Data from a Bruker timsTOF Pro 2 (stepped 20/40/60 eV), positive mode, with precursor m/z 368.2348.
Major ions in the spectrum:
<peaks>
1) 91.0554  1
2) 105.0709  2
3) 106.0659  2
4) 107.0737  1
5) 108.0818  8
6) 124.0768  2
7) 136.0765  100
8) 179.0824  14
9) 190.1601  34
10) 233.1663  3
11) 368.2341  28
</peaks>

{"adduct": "[M+H]+", "formula": "C22H29N3O2", "groups": "urea, benzene ring, pyridine", "smiles": "Cc1ccc(CNC(=O)N2CCCC(C)(c3ccccc3)CC2)c(=O)n1C", "name": "N-[(1,6-dimethyl-2-oxo-1,2-dihydropyridin-3-yl)methyl]-4-methyl-4-phenylazepane-1-carboxamide"}
